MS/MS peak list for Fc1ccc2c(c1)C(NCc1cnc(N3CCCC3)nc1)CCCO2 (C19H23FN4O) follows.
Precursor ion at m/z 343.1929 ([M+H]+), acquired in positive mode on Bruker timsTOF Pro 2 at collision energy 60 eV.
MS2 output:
68.0506 5 C4H6N+
70.0664 6 C4H8N+
95.0614 25
107.0609 5
108.0564 43
109.0455 23 C7H6F+
122.0721 11
125.0406 6 C7H6FO+
134.0720 6
135.0644 5
135.0926 25
137.0773 5 C9H10F+
148.0874 12 C8H10N3+
149.0947 7
150.1031 24
162.1029 10 C9H12N3+
163.1103 5
164.1194 100
165.0716 10 C10H10FO+
177.1145 13
CCS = 177.1
